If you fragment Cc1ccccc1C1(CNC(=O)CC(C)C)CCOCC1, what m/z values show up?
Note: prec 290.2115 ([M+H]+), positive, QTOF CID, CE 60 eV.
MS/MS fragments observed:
105.070 100 C8H9+
128.063 77 C10H8+
141.071 32 C11H9+
79.054 24 C6H7+
115.055 24 C9H7+
127.055 23 C10H7+
77.039 19 C6H5+
103.054 16 C8H7+
130.078 15 C10H10+
143.086 15 C11H11+
91.054 9 C7H7+
156.093 8 C12H12+
